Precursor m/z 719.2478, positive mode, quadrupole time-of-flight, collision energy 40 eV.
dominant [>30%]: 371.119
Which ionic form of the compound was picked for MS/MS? [2M+Na]+. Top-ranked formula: C18H18F2N2O3.
